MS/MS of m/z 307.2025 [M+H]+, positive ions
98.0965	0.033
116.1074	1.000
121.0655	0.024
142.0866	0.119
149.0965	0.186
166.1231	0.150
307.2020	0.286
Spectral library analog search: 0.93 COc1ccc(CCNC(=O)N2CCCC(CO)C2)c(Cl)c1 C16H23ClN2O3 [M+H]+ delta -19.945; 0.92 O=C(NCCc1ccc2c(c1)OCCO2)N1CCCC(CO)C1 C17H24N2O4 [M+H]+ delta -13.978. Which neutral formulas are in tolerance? C14H27FN2O4 (-0.9 ppm), C15H31O4P (-2.5 ppm), C17H26N2O3 (+2.9 ppm), C16H31ClO3 (-3.1 ppm), C12H24F2N6O (-9.0 ppm); 14 CHNOPSFCl formulas within 10 ppm. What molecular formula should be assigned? C17H26N2O3. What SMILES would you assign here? COc1cccc(CC(C)NC(=O)N2CCC(C)C2CO)c1. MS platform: Bruker timsTOF Pro 2. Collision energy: 20 eV. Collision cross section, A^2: 166.6.
